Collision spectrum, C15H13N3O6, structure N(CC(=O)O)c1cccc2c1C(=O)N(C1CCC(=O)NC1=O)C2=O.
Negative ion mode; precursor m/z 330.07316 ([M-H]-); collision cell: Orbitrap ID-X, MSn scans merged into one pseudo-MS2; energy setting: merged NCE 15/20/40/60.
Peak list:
41.99827 24 = CNO-
160.02767 29 = C8H4N2O2-
175.05105 90 = C9H7N2O2-
189.06657 15 = C10H9N2O2-
215.04575 10 = C11H7N2O3-
243.07656 6 = C13H11N2O3-
286.08208 100 = C14H12N3O4-
330.07192 14 = C15H12N3O6-
